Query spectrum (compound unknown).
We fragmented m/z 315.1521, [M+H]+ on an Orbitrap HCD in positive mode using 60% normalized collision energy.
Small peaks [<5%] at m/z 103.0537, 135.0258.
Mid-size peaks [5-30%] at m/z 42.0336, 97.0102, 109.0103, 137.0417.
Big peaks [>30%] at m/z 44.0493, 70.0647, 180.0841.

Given [M+H]+, one obtains M = 315.1521 - 1.0073 = 314.1448 Da.
Formula: C18H22N2OS, -1.5 ppm, RDBE 9 (one of 18 candidates at 5 ppm).
Peak-by-peak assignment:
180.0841 C10H14NS+, loss of C8H9NO
137.0417 C8H9S+, loss of C10H14N2O
109.0103 C6H5S+, loss of C12H18N2O
97.0102 C5H5S+, loss of C13H18N2O
70.0647 C4H8N+, loss of C14H15NOS
44.0493 C2H6N+, loss of C16H17NOS
42.0336 C2H4N+, loss of C16H19NOS
Explained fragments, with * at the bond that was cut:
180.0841 *CN1CCC(c2cccs2)CC1
97.0102 *C(*)c1cccs1
Confirmed: Cc1ccccc1NC(=O)CN1CCC(c2cccs2)CC1 (C18H22N2OS).
